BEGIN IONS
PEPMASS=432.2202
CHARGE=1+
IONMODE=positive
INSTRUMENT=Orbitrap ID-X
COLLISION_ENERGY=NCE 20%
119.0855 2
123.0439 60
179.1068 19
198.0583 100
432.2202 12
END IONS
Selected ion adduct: [M+H]+
Mass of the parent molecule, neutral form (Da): 431.2130
Top-ranked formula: C24H33NO4S
Output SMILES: CC(C)(C)Oc1cc(CCC(C)(C)N2Cc3ccc(S(C)(=O)=O)cc3C2)ccc1O
